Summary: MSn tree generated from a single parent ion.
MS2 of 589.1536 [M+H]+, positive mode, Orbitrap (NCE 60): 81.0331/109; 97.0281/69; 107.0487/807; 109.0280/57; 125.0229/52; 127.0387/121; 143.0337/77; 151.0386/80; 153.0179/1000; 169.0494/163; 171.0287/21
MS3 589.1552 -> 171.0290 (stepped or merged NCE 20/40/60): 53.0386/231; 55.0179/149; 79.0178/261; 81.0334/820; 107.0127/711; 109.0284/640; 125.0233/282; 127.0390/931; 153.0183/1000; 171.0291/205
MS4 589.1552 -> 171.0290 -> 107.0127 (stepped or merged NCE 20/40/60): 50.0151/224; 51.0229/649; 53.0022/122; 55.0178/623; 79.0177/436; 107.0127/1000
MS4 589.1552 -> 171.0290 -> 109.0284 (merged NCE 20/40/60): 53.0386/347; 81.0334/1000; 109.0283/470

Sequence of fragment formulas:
C28H29O14+ -(C21H22O9)-> C7H7O5+ -(CH4O3)-> C6H3O2+
C28H29O14+ -(C21H22O9)-> C7H7O5+ -(CH2O3)-> C6H5O2+
1. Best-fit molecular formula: C28H28O14
2. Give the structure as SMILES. O=C(OCC1OC(Oc2cc(O)c(C(=O)CCc3ccc(O)cc3)c(O)c2)C(O)C(O)C1O)c1cc(O)c(O)c(O)c1
